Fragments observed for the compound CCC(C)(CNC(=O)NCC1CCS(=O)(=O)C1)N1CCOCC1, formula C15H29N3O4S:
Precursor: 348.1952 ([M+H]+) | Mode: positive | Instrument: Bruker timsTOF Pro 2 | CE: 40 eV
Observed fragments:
[69.070,0.08] [C5H9+],[86.096,0.46] [C5H12N+],[88.075,0.38] [C4H10NO+],[133.032,0.86] [C5H9O2S+],[150.059,1.00] [C5H12NO2S+],[152.053,0.05],[176.038,0.13] [C6H10NO3S+],[261.126,0.05] [C11H21N2O3S+]
CCS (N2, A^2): 175.6
